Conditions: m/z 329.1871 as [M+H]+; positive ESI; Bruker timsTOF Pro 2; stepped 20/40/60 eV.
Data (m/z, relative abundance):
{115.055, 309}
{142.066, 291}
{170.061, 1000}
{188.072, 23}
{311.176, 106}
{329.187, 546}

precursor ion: C19H25N2O3+
neutral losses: H2O (water) to 311.176
formula: C19H24N2O3
rdbe: 9
name: 8-[6-(methoxymethyl)-2,2-dimethylmorpholine-4-carbonyl]-2-methylquinoline
smiles: COCC1CN(C(=O)c2cccc3ccc(C)nc23)CC(C)(C)O1
